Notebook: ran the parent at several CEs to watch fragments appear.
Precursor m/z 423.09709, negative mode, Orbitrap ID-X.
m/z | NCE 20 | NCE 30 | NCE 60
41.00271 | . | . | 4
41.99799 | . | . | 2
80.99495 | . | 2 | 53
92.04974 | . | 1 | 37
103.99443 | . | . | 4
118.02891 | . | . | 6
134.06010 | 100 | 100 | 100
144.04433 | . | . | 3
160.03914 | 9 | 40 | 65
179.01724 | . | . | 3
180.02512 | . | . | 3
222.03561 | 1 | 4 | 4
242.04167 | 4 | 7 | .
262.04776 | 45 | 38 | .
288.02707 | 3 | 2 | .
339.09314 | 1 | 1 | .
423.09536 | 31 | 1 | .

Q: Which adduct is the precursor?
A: [M-H]-
Q: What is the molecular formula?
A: C20H16F4N2O4
Q: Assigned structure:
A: CC(=O)c1ccc(NC(=O)C(F)(F)C(F)(F)C(=O)Nc2ccc(C(C)=O)cc2)cc1
Q: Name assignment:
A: N,N'-bis(4-acetylphenyl)-2,2,3,3-tetrafluorobutanediamide
